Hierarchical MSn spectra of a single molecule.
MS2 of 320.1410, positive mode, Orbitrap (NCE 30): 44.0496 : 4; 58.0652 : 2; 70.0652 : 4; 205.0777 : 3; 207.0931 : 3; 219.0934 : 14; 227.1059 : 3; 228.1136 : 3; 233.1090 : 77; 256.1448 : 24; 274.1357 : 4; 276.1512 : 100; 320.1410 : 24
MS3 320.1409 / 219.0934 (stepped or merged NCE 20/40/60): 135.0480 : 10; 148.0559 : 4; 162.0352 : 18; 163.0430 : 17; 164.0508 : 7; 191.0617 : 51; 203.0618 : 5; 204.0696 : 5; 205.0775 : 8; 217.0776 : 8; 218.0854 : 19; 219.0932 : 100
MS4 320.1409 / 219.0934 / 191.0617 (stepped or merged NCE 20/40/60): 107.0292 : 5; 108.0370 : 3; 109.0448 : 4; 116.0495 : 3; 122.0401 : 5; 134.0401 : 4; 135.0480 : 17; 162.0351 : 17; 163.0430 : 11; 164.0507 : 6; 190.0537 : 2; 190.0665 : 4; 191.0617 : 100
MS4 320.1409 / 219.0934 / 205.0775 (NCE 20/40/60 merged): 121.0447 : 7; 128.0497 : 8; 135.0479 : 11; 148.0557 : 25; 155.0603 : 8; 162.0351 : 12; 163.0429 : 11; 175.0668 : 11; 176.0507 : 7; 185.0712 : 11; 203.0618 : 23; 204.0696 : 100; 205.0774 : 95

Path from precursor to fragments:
C16H19FN3O3+, minus C4H7NO2 gives C12H12FN2O+, minus C2H4 gives C10H8FN2O+
C16H19FN3O3+, minus C4H7NO2 gives C12H12FN2O+, minus CH2 gives C11H10FN2O+
ADDUCT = [M+H]+
FORMULA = C16H18FN3O3
SMILES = CCn1cc(C(=O)O)c(=O)c2cc(F)c(N3CCNCC3)cc21
NAME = norfloxacin
